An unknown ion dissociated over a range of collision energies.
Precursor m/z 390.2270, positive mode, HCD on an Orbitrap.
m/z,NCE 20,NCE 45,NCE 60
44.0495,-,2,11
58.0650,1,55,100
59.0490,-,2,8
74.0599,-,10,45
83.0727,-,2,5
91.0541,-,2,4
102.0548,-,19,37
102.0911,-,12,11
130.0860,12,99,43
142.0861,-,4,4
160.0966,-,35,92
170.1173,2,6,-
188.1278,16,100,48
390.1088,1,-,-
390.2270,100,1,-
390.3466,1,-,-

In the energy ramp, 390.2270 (C22H32NO5+) starts as the base peak and 58.0650 (C3H8N+) ends as it.
Precursor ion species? [M]+. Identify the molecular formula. C22H32NO5+. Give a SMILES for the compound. CCOC(=O)C[N+]1(C)CCC(OC(=O)C(O)(c2ccccc2)C2CCCC2)C1. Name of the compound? Sofpironium.
